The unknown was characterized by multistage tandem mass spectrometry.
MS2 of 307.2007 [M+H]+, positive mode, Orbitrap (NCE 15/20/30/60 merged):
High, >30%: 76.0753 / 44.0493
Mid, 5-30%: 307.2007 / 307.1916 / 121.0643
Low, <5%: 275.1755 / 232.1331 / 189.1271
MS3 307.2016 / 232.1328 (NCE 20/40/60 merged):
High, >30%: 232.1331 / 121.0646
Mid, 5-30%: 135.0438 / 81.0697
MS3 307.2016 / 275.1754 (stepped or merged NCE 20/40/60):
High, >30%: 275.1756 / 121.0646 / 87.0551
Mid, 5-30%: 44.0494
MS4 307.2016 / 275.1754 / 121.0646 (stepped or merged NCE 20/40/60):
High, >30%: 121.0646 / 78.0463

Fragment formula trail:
C17H27N2O3+, minus C3H9NO gives C14H18NO2+
C17H27N2O3+, minus CH4O gives C16H23N2O2+, minus C8H14N2O gives C8H9O+
FORMULA: C17H26N2O3
SMILES: COCCNC(=O)NCC1(c2ccc(OC)cc2)CCCC1
